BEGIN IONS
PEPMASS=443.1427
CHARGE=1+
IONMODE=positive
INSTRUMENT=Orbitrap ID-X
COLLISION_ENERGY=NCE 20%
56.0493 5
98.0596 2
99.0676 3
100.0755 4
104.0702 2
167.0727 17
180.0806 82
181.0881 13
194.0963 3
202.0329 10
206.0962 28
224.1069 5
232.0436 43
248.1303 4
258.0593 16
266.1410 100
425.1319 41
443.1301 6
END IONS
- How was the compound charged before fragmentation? [M+H]+
- MolecularFormula: C23H23FN2O4S
- Top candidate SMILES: O=S(=O)(c1ccc(F)cc1)N(CCO)CC(O)Cn1c2ccccc2c2ccccc21
